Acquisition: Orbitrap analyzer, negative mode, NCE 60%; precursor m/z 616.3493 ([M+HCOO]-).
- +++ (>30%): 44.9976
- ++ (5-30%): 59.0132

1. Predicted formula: C33H49NO7
2. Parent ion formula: C34H50NO9-
3. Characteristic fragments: 59.0132 = acetate or sugar cross-ring ion
4. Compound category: Benzenoids / Fluorenes
5. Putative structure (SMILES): Cc1c(C(C)C2NCC(C)CC2O)ccc2c1CC1C2CC=C2CC(OC3OC(CO)C(O)C(O)C3O)CCC21C
6. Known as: Veratrosine
7. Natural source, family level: Melanthiaceae
